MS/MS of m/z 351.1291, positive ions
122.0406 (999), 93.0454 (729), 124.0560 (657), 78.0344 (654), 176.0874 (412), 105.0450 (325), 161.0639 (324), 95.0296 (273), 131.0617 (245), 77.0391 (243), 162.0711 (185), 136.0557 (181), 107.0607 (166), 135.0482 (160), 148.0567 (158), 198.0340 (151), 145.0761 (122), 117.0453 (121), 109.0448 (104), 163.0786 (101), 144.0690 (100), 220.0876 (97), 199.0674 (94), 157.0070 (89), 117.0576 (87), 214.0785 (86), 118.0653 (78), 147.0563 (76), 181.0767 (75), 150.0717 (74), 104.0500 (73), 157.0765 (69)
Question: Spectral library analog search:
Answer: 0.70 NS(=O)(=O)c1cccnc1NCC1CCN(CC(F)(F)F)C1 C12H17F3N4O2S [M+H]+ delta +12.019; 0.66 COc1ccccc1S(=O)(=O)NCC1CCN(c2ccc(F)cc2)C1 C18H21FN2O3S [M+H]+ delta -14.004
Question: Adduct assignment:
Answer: [M+H]+
Question: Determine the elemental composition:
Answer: C16H19FN4O2S
Question: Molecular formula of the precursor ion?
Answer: C16H20FN4O2S+
Question: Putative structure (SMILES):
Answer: c1ccc(F)c(N2CCC(CNc3ncccc3S(N)(=O)=O)C2)c1
Question: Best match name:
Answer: 2-({[1-(2-fluorophenyl)pyrrolidin-3-yl]methyl}amino)pyridine-3-sulfonamide
Question: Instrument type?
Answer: Bruker timsTOF Pro 2
Question: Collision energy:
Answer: 60 eV
Question: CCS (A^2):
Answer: 175.5
